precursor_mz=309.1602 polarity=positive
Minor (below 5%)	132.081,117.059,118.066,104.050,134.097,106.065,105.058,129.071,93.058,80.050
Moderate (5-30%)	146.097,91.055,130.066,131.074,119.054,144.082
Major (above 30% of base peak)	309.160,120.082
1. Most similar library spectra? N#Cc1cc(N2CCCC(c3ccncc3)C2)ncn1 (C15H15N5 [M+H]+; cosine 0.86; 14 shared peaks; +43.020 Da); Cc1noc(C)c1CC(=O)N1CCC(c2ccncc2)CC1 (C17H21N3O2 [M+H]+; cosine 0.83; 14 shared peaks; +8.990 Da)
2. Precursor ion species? [M+H]+
3. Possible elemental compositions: C19H20N2O2 (+1.4 ppm), C14H23F3N2S (-1.6 ppm), C16H24N2O2S (-9.5 ppm); 26 CHNOPSFCl formulas within 10 ppm
4. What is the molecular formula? C19H20N2O2
5. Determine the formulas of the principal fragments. 146.097 C10H12N+, 131.074 C9H9N+, 130.066 C9H8N+, 120.082 C8H10N+, 91.055 C7H7+
6. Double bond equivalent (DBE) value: 11
7. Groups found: amide; benzene ring; pyridine; piperidine
8. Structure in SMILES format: O=C(C1COc2ccccc21)N1CCCC(c2ccncc2)C1
9. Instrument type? Bruker timsTOF Pro 2
10. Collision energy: stepped 20/40/60 eV
11. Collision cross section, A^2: 170.2
